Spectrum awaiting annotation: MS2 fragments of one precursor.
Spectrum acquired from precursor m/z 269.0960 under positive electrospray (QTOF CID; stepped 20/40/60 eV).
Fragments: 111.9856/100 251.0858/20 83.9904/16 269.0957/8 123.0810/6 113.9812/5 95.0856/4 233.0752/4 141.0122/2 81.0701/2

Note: [M+H]+ assumed; M = 269.0960 - 1.0073 = 268.0887 Da.
Exam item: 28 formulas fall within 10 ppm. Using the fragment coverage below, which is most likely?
C12H13F5O +0.3 ppm, 20%
C10H10F2N6O +1.1 ppm, 20%
C12H16N2O3S +2.1 ppm, 97%
C9H17FN2O4S -2.2 ppm, 18%
C10H18FO5P +4.2 ppm, 22%
Result: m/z 83.9904 explained (C3H2NS+, C12H16N2O3S); not explained (C10H18FO5P).
Taking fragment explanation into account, C12H16N2O3S ranks highest (+2.1 ppm; RDBE 6).
Annotated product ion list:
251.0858 C12H15N2O2S+, loss of water (H2O)
233.0752 C12H13N2OS+, loss of two waters (H4O2)
123.0810 C8H11O+, loss of C4H6N2O2S
111.9856 C4H2NOS+, loss of C8H15NO2
95.0856 C7H11+, loss of C5H6N2O3S
83.9904 C3H2NS+, loss of C9H15NO3
Identified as O=C(O)CCC1CCCCN1C(=O)c1cscn1 (molecular formula C12H16N2O3S).
